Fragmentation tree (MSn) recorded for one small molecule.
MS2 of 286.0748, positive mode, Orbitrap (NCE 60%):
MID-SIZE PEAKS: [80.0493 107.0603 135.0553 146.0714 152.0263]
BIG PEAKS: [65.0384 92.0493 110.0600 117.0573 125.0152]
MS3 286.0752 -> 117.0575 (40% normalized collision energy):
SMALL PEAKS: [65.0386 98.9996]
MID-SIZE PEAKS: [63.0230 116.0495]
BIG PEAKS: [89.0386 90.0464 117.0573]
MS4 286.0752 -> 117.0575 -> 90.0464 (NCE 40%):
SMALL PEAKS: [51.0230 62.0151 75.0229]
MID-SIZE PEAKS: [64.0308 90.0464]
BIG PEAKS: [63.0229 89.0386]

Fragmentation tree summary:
C15H13ClN3O+ -(C7H6ClN2O)-> C8H7N+ -(CHN)-> C7H6+
1. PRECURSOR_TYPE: [M+H]+
2. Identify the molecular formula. C15H12ClN3O
3. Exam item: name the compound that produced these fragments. SIRT7 inhibitor 97491
4. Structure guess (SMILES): Nc1cccc(Nc2ncc(-c3ccc(Cl)cc3)o2)c1
